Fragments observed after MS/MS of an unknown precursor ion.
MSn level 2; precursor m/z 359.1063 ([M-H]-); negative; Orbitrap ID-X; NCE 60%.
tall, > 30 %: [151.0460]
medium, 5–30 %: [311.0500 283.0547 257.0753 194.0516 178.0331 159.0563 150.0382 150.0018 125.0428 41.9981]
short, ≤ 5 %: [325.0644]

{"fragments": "311.0500 C16H11N2O3S-, 283.0547 C15H11N2O2S-, 194.0516 C9H10N2OS-, 178.0331 C9H8NOS-, 151.0460 C8H9NS-, 150.0382 C8H8NS-, 150.0018 C7H4NOS-, 41.9981 CNO-", "formula": "C18H20N2O4S", "rdbe": "10", "class": "Benzene and substituted derivatives / Methoxybenzenes", "smiles": "COc1ccc(C(=O)Nc2sc3c(c2C(N)=O)CCCC3)cc1OC"}
